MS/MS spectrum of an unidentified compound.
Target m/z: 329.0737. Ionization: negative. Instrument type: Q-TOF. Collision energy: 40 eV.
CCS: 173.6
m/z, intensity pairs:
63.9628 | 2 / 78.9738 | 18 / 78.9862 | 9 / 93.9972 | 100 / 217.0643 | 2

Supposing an [M-H]- ion, M works out to 329.0737 + 1.0073 = 330.0810 Da.
The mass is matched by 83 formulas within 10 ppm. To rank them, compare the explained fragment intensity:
C9H16F2N4O5S +0.1 ppm, 100%
C14H19ClN2O3S +1.5 ppm, 100%
C12H18N4O3S2 -3.2 ppm, 100%
Although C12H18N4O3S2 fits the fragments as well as C14H19ClN2O3S does, the formula is C14H19ClN2O3S (+1.5 ppm, RDBE 6).
Candidate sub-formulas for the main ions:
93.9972 CH4NO2S-, loss of C13H14ClNO
78.9862 CH3O2S-, loss of C13H15ClN2O
78.9738 HNO2S-, loss of C14H17ClNO
Substructure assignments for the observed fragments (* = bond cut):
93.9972 *NS(C)(=O)=O
78.9862 *S(C)(=O)=O
78.9738 *NS(*)(=O)=O
The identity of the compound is CS(=O)(=O)NCC1CCCCN1C(=O)c1ccccc1Cl, formula C14H19ClN2O3S.
Because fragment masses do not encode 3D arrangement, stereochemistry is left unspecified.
